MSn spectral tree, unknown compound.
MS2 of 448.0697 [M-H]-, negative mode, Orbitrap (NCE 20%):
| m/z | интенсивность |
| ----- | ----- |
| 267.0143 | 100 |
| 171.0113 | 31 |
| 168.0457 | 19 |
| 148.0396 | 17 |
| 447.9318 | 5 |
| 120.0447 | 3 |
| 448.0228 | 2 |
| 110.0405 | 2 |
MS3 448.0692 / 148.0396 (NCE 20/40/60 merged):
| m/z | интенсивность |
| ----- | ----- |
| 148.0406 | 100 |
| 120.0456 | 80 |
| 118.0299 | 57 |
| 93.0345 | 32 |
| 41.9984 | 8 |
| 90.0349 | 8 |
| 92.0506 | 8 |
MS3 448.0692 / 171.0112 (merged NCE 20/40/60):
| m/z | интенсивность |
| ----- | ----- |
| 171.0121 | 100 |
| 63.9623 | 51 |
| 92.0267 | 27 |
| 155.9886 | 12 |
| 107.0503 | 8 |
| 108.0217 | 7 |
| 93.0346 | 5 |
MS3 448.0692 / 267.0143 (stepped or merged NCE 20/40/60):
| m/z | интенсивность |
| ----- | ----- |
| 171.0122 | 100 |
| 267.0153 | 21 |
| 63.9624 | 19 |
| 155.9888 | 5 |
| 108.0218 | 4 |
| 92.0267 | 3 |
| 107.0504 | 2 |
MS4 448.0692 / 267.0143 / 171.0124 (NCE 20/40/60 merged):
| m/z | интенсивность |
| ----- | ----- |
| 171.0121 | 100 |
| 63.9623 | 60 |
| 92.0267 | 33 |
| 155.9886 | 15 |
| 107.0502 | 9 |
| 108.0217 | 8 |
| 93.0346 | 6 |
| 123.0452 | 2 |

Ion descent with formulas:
C21H19FNO5S2-, minus C13H13FO3S2 gives C8H6NO2-
C21H19FNO5S2-, minus C14H12FNO2S gives C7H7O3S-
Formula: C21H20FNO5S2
Smiles: COc1ccc(S(=O)(=O)C(CNC(=O)COc2ccccc2F)c2cccs2)cc1
